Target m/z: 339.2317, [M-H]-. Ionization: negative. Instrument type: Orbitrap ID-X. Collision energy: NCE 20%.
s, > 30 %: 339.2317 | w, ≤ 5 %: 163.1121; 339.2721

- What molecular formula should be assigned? C23H32O2
- Formula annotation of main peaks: 163.1121 C11H15O-
- DBE: 8
- Class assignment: Benzene and substituted derivatives
- Name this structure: Antioxidant 2246
- Assigned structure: c1(O)c(Cc2cc(C)cc(C(C)(C)C)c2O)cc(C)cc1C(C)(C)C
